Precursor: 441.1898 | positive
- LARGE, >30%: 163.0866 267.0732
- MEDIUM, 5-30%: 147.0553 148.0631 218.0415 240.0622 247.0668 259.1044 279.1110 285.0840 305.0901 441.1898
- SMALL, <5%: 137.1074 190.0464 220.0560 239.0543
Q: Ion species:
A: [M+H]+
Q: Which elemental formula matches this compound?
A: C24H23F3N4O
Q: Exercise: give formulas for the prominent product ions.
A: 305.0901 C16H12F3N2O+, 285.0840 C16H11F2N2O+, 279.1110 C15H14F3N2+, 267.0732 C16H9F2N2+, 240.0622 C15H8F2N+, 163.0866 C9H11N2O+, 148.0631 C8H8N2O+, 147.0553 C8H7N2O+
Q: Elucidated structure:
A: C1C(F)CCN1c1nccc(-c2cc(F)ccc2F)c1C(=O)Nc1ccc(C(C)C)nc1
Q: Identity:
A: Nav1.1 activator 1
Q: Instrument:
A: Orbitrap ID-X, MSn scans merged into one pseudo-MS2
Q: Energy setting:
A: NCE 20/40/45/60 merged
